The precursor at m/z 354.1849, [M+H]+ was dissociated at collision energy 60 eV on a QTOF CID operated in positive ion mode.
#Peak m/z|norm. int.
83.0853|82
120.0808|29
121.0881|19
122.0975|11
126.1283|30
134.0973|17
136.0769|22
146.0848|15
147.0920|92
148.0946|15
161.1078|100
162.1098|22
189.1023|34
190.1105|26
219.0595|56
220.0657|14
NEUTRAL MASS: 353.1773
PRECURSOR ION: C17H28N3O3S+
FRAGMENTS: 219.0595 C11H11N2OS+; 190.1105 C11H14N2O+; 189.1023 C11H13N2O+; 161.1078 C10H13N2+; 136.0769 C8H10NO+; 126.1283 C8H16N+; 120.0808 C8H10N+; 83.0853 C6H11+
FORMULA: C17H27N3O3S
GROUPS: amide, tertiary amine, sulfonamide, benzene ring
SMILES: Cc1cc(S(N)(=O)=O)cc(NC(=O)CN(C)C2CCCCC2)c1C
NAME: 2-[cyclohexyl(methyl)amino]-N-(2,3-dimethyl-5-sulfamoylphenyl)acetamide
